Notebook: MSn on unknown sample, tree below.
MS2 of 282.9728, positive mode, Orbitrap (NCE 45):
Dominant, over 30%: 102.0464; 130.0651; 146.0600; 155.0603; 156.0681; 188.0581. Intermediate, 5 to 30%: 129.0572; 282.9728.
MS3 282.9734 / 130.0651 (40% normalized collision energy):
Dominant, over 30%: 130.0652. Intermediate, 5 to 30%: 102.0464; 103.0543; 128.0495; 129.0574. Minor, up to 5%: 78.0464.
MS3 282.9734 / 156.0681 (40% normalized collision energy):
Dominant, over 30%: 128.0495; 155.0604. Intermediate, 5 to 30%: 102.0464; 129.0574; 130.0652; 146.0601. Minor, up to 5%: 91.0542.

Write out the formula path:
C10H8IN2+, minus I gives C10H8N2+
Precursor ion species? [M+H]+. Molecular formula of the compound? C10H7IN2. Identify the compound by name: 4-iodo-6-phenylpyrimidine. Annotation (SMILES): Ic1cc(-c2ccccc2)ncn1.
